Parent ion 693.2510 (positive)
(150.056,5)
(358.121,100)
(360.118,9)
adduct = [2M+Na]+
formula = C16H21N3O3S
rdbe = 8
smiles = CC(C)n1cnc(S(=O)(=O)N2CCc3ccccc3C2CO)c1
instrument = Bruker timsTOF Pro 2
collision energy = 60 eV
ccs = 260.3
